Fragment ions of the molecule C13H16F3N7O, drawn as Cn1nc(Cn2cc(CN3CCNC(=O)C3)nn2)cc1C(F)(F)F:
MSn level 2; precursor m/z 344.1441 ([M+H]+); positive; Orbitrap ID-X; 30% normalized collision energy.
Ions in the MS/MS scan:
163.048 100
216.075 72
181.059 43
85.076 29
189.064 25
101.071 20
137.071 10
316.150 8
109.076 5
196.068 4
245.101 3
232.081 2
